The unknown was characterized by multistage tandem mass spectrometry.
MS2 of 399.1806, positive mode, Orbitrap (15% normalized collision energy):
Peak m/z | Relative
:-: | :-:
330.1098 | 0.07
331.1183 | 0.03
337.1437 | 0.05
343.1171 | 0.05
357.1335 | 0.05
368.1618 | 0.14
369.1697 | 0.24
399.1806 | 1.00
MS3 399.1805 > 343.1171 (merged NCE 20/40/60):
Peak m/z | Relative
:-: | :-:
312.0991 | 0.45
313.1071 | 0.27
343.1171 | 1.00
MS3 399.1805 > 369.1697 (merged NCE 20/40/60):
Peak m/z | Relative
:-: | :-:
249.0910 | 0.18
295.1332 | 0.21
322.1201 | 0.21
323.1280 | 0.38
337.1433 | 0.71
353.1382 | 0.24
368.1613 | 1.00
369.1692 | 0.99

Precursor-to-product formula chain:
C23H27O6+ -(C4H8)-> C19H19O6+
C23H27O6+ -(CH2O)-> C22H25O5+
- Which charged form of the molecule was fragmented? [M+H-H2O]+
- Determine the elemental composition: C23H28O7
- Give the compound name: Besigomsin
- Write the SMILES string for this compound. COc1cc2c(c(OC)c1OC)-c1c(cc3c(c1OC)OCO3)CC(C)C(C)(O)C2
- Family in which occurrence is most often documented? Schisandraceae
